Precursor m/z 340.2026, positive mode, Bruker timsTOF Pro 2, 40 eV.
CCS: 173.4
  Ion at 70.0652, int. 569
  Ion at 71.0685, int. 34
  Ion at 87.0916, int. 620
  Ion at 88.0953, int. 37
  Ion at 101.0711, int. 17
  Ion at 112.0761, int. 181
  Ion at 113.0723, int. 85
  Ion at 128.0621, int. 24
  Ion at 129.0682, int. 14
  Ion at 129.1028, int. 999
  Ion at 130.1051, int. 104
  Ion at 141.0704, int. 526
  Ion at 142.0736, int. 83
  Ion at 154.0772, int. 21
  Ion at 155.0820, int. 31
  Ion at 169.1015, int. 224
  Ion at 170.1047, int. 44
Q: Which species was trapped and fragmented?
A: [M+H]+
Q: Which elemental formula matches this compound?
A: C20H25N3O2
Q: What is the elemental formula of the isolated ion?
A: C20H26N3O2+
Q: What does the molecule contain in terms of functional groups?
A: amide; urea; benzene ring; pyrrolidine
Q: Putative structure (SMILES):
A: CC(=O)N1CCC(NC(=O)NC(C)Cc2ccc3ccccc3c2)C1
